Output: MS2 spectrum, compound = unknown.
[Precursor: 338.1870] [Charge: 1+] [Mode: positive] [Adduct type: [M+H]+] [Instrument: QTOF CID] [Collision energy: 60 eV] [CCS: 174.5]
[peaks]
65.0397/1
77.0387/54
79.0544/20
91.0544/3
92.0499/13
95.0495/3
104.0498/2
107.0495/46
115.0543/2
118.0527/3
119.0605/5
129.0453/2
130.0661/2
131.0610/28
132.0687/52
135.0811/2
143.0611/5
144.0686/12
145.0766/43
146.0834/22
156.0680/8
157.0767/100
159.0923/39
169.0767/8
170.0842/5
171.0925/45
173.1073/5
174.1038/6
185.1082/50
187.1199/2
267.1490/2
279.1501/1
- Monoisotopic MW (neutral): 337.1790
- Give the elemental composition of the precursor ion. C20H24N3O2+
- What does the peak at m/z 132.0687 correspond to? C8H8N2+
- Which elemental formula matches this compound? C20H23N3O2
- What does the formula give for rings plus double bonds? 11
- Any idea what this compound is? N-{2-[1-(3-phenoxypropyl)-1H-1,3-benzodiazol-2-yl]ethyl}acetamide
- Translate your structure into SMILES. CC(=O)NCCc1nc2ccccc2n1CCCOc1ccccc1
